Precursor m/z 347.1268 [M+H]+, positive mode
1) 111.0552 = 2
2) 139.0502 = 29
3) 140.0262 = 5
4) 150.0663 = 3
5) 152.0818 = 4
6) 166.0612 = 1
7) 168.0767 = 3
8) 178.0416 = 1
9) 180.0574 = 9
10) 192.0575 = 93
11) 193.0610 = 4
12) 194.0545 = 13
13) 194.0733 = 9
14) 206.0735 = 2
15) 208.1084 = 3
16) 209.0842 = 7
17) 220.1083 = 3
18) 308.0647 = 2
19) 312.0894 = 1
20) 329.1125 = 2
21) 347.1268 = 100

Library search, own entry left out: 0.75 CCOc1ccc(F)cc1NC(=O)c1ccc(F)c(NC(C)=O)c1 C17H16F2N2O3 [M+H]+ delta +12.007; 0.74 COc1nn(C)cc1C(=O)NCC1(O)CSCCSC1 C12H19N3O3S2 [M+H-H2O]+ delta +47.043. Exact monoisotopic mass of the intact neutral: 346.1197. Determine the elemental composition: C17H19ClN4O2. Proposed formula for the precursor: C17H20ClN4O2+. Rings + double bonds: 10. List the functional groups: amide; methoxy; aniline nitrogen; benzene ring; pyrrolidine; pyrimidine; aryl chloride. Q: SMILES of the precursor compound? COc1nccc(C(=O)NCC2CCN(c3ccc(Cl)cc3)C2)n1. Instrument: Orbitrap ID-X. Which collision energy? NCE 20%.
